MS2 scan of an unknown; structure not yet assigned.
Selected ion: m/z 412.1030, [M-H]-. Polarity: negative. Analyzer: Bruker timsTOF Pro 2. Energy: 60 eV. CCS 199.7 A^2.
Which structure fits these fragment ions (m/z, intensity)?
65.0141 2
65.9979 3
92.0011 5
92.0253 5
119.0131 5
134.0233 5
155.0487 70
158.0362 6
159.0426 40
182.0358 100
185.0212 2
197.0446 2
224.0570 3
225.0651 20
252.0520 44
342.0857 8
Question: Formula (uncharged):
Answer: C20H14F3N5O2
Question: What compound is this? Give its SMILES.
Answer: O=C(Cc1cccc(C(F)(F)F)c1)Nc1ccc(-n2ncc3c(=O)[nH]cnc32)cc1
